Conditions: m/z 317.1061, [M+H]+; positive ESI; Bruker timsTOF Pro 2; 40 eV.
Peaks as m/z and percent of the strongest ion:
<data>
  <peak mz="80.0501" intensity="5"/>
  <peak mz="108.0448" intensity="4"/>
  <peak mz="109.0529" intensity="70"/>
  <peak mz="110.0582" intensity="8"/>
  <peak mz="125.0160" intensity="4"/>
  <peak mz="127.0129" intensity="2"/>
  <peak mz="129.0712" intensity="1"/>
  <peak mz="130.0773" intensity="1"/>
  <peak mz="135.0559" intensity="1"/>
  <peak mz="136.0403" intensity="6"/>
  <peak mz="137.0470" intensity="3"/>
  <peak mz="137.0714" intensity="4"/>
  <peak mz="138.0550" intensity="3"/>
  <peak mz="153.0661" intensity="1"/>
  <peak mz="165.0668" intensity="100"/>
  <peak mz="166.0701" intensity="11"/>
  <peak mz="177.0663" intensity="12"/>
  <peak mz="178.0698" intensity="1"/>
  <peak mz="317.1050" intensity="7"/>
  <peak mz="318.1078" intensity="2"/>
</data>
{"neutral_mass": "316.0979", "precursor_ion": "C17H18ClN2O2+", "fragments": "177.0663 C9H9N2O2+, 136.0403 C7H6NO2+, 125.0160 C7H6Cl+, 108.0448 C6H6NO+, 80.0501 C5H6N+", "diagnostic_ions": "125.0160 = chlorobenzyl", "formula": "C17H17ClN2O2", "rdbe": "10", "groups": "amide, benzene ring, pyridine, aryl chloride", "smiles": "Cn1ccc(C(=O)N2CC(Cc3ccccc3Cl)C2)cc1=O"}
